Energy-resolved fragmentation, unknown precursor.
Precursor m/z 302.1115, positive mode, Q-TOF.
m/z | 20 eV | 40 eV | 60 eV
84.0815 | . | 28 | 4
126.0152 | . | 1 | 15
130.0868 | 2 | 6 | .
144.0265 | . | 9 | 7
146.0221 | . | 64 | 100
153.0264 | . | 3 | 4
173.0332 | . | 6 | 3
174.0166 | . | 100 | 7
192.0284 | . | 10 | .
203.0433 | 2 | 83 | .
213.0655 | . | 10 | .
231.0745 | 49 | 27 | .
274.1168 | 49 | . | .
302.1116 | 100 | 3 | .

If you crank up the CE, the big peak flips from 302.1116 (C13H15F3N3O2+) to 146.0221 (C6H3F3N+).
Adduct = [M+H]+
Formula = C13H14F3N3O2
Smiles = FC(F)(F)c1cccc(C(=O)N2CCCNC(=O)C2C)n1
